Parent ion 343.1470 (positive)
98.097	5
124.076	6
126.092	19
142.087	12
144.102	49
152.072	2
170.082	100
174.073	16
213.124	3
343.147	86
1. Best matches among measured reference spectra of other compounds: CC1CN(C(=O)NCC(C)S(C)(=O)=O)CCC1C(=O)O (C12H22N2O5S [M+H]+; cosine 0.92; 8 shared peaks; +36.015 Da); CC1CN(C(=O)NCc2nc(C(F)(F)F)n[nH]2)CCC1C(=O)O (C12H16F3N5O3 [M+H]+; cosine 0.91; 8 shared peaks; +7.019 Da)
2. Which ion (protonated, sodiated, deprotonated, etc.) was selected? [M+H]+
3. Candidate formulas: C10H24FN6O2PS (-1.7 ppm), C16H20F2N2O4 (+1.8 ppm), C17H21F3N2S (+5.8 ppm), C13H24F2N2O4S (-8.1 ppm); 64 CHNOPSFCl formulas within 10 ppm
4. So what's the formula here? C16H20F2N2O4
5. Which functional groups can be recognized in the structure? carboxylic acid; urea; benzene ring; piperidine; aryl fluoride
6. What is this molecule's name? 1-{[2-(2,4-difluorophenoxy)ethyl]carbamoyl}-3-methylpiperidine-4-carboxylic acid
7. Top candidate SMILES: CC1CN(C(=O)NCCOc2ccc(F)cc2F)CCC1C(=O)O
8. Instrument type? Bruker timsTOF Pro 2
9. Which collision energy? 20 eV
10. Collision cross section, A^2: 179.1
